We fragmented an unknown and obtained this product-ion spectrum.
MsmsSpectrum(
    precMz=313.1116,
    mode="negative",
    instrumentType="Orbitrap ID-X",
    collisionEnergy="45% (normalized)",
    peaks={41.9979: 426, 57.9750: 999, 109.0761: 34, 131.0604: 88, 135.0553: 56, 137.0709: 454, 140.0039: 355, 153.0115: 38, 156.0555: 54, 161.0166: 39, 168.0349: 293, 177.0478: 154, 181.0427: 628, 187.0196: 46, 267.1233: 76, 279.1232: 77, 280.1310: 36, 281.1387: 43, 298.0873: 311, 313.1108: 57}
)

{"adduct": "[M-H]-", "neutral_mass": "314.1201", "precursor_ion": "C16H17N4OS-", "fragments": "181.0427 C8H9N2OS-, 137.0709 C7H9N2O-, 41.9979 CNO-", "diagnostic_ions": "41.9979 = cyanate", "formula": "C16H18N4OS", "rdbe": "10", "class": "Organoheterocyclic compounds > Benzimidazoles", "groups": "thioether; benzene ring; imidazole; pyrimidine", "smiles": "CCCc1cc(=O)nc(SCc2nc3ccccc3n2C)[nH]1"}
